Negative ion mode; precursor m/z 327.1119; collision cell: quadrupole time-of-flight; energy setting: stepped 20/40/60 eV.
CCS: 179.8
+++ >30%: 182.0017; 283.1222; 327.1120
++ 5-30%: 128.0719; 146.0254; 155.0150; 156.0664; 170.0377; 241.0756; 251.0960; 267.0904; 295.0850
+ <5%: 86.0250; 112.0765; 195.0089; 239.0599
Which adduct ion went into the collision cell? [M-H]-. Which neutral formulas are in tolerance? C14H21FN4S2 (0.0 ppm), C15H21ClN2O4 (+0.6 ppm), C10H18F6N2O3 (-9.1 ppm); 59 CHNOPSFCl formulas within 10 ppm. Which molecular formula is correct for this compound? C15H21ClN2O4. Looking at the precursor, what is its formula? C15H20ClN2O4-. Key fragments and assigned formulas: 283.1222 C14H20ClN2O2-; 241.0756 C11H14ClN2O2-; 182.0017 C8H5ClNO2-; 170.0377 C8H9ClNO-; 128.0719 C6H10NO2-. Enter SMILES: COc1cc(Cl)c(C)cc1NC(=O)CN(CC(=O)O)C(C)C.
